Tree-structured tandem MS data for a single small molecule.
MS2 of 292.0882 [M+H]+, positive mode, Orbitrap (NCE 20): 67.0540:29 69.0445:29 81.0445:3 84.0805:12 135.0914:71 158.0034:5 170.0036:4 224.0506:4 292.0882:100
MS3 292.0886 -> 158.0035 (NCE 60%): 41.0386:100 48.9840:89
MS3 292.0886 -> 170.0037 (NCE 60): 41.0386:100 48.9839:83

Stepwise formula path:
C11H19ClN3O2S+ -(C8H10N2)-> C3H9ClNO2S+
C11H19ClN3O2S+ -(C7H10N2)-> C4H9ClNO2S+
Question: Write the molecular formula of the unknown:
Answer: C11H18ClN3O2S
Question: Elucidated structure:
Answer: O=S(=O)(CCCCl)NC1CC(Cn2cccn2)C1
